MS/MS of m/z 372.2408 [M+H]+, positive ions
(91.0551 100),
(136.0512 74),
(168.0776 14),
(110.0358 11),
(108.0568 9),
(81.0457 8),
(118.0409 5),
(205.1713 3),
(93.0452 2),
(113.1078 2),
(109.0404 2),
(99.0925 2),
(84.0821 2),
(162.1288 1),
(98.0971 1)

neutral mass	371.2321
formula	C20H29N5O2
precursor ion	C20H30N5O2+
fragments	168.0776 C7H10N3O2+, 136.0512 C6H6N3O+, 110.0358 C4H4N3O+, 108.0568 C5H6N3+, 91.0551 C7H7+
diagnostic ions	91.0551 = benzyl/tropylium
smiles	COCCn1ccc(NC(=O)N2CCCN(Cc3ccccc3)CC2C)n1
name	4-benzyl-N-[1-(2-methoxyethyl)-1H-pyrazol-3-yl]-2-methyl-1,4-diazepane-1-carboxamide
instrument	Bruker timsTOF Pro 2
collision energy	60 eV
ccs	191.3
